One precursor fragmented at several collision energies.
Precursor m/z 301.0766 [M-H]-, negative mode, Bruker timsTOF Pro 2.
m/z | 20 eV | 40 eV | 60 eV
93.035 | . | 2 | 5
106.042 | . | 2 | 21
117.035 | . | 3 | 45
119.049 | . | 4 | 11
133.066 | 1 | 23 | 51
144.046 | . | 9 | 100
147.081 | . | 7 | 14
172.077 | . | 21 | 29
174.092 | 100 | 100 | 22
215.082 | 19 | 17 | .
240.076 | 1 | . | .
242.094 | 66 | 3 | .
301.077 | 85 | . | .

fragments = 215.082 C12H11N2O2-; 174.092 C11H12NO-; 172.077 C11H10NO-; 147.081 C10H11O-; 133.066 C9H9O-; 119.049 C8H7O-; 117.035 C8H5O-
formula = C14H14N4O2S
smiles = CC(c1cc2ccccc2o1)N(C)C(=O)Nc1nncs1
